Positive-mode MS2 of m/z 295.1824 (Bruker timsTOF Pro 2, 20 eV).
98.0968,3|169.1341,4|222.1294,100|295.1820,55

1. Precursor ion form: [M+H]+
2. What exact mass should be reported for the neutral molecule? 294.1744
3. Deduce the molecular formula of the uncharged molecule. C16H23FN2O2
4. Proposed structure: CNC(=O)CCN1CCCC(OCc2ccccc2F)C1
